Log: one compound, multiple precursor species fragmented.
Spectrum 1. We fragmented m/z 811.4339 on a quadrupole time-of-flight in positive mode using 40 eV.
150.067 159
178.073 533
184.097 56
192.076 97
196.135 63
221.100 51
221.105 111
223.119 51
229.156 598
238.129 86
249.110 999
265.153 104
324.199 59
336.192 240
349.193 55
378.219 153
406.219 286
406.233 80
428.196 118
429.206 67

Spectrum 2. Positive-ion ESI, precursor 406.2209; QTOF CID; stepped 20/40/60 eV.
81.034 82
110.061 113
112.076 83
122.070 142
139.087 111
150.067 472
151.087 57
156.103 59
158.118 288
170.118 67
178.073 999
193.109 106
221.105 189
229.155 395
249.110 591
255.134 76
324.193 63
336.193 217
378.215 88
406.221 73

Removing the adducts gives 405.2133 from 811.4339 as [2M+H]+; 405.2136 from 406.2209 as [M+H]+.
FORMULA: C18H27N7O4
FRAGMENTS: from the [M+H]+ precursor, 249.110 C10H13N6O2+; 229.155 C11H21N2O3+; 178.073 C7H8N5O+; 158.118 C8H16NO2+; 150.067 C7H8N3O+
SMILES: O=C(C1=C(C)N(C)c2nnnn2C1)N(C)CC(=O)N1CCC(C(=O)OCC)CC1
